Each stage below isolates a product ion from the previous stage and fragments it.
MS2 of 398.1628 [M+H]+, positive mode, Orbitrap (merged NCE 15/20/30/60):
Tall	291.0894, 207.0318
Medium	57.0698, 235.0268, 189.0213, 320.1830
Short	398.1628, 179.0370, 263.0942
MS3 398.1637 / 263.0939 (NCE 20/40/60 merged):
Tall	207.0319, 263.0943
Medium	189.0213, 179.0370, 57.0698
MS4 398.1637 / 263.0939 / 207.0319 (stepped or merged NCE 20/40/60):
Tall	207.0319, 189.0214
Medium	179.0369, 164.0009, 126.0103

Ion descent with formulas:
C22H25ClN3O2+, minus C8H9NO gives C14H16ClN2O+, minus C4H8 gives C10H8ClN2O+
Based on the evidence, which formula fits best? C22H24ClN3O2
Give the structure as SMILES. O=C(CCc1nc2cc(Cl)ccc2n(CC(C)C)c1=O)Nc1cccc(C)c1
Annotated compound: 3-(7-chloro-4-isobutyl-3-oxo-3,4-dihydro-2-quinoxalinyl)-N-(3-methylphenyl)propanamide
